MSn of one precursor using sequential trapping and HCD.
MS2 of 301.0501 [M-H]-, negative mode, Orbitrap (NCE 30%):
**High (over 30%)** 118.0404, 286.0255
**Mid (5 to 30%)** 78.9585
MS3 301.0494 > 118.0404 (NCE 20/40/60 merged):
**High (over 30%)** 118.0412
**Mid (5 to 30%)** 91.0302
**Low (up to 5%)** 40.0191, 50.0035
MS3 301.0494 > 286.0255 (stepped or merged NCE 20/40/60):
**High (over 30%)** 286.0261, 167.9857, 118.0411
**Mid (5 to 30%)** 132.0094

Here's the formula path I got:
C14H10ClN4O2- -(C8H6ClNO2)-> C6H4N3-
C14H10ClN4O2- -(CH3)-> C13H7ClN4O2-
formula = C14H11ClN4O2
smiles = COc1ccc(NC(=O)c2ccc3nccn3n2)cc1Cl
